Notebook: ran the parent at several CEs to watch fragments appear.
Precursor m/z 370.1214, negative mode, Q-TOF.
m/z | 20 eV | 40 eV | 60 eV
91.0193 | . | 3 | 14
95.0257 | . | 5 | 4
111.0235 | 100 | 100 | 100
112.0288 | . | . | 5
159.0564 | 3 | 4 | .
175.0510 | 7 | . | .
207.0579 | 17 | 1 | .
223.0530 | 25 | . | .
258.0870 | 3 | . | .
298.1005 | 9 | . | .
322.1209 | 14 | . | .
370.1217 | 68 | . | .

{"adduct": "[M-H]-", "fragments": "111.0235 C9H3-, 91.0193 C6H3O-", "formula": "C19H18FN3O4", "smiles": "CCOc1ccc(-c2nonc2NC(=O)C(C)Oc2ccccc2F)cc1"}
